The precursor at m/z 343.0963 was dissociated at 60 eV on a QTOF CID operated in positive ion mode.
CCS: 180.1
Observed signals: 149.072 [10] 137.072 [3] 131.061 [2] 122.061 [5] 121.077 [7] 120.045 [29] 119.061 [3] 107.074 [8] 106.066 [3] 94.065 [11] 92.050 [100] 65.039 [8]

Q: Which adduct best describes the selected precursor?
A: [M+H]+
Q: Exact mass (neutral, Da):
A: 342.0884
Q: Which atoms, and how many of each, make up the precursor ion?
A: C17H16ClN4O2+
Q: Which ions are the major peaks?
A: 149.072 C8H9N2O+; 122.061 C7H8NO+; 120.045 C7H6NO+; 94.065 C6H8N+; 92.050 C6H6N+
Q: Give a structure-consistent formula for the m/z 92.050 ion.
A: C6H6N+
Q: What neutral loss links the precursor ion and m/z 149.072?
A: C9H7ClN2O
Q: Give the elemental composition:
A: C17H15ClN4O2
Q: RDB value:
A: 12
Q: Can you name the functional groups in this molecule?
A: amide, benzene ring, pyridine, aryl chloride
Q: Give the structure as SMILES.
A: Cc1ccc(C(=O)NCCc2nc(-c3ccc(Cl)cc3)no2)cn1
